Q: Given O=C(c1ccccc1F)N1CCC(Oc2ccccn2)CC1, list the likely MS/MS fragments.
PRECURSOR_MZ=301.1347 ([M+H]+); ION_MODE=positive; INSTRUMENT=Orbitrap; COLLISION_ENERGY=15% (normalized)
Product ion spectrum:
96.0443/0.08 123.0242/0.13 206.0977/1.00 301.1350/0.10
